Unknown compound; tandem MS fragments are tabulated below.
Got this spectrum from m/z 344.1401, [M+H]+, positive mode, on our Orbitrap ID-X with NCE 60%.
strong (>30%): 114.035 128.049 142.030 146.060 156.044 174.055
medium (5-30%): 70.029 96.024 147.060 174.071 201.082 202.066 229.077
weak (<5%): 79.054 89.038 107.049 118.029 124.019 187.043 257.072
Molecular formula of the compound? C18H18FN3O3
Canonical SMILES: Cc1ccc(NC(=O)c2ccc(F)cn2)cc1C(=O)N1CCOCC1
What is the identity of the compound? 5-fluoro-N-[4-methyl-3-(morpholine-4-carbonyl)phenyl]pyridine-2-carboxamide
